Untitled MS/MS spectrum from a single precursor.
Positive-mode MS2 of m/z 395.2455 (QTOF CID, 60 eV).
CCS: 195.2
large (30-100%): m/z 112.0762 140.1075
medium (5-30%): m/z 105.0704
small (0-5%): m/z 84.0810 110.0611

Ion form [M+H]+; neutral M computed as 395.2455 - 1.0073 = 394.2382.
formula_candidates=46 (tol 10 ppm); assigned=C23H30N4O2; error=+3.4 ppm; rdbe=11
Fragment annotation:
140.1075 C8H14NO+, loss of C15H17N3O
112.0762 C6H10NO+, loss of C17H21N3O
105.0704 C8H9+, loss of C15H22N4O2
84.0810 C5H10N+, loss of C18H21N3O2
Pieces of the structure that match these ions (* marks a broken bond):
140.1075 *C1(N2CCOCC2)CCC1
105.0704 *CCc1ccccc1
Assigned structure C(Cn1cnc2c1CCN(C(=O)C1(N3CCOCC3)CCC1)C2)c1ccccc1; molecular formula C23H30N4O2.
